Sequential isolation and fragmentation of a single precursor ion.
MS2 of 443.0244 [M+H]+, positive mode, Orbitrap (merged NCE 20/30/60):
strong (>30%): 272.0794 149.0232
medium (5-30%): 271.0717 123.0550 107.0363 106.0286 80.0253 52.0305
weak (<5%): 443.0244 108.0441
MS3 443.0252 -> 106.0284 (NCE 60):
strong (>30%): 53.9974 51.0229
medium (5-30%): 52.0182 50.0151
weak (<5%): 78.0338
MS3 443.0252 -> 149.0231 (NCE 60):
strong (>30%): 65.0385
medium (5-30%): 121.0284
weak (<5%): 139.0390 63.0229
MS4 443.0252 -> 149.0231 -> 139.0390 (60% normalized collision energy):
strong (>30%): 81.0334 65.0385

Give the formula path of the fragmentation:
C20H16BrN2O5+ -(C14H12BrNO4)-> C6H4NO+
C20H16BrN2O5+ -(C12H11BrN2O2)-> C8H5O3+
Q: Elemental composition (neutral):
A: C20H15BrN2O5
Q: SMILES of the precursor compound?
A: O=C(NN=Cc1ccc(COc2ccc(Br)cc2)o1)c1ccc2c(c1)OCO2
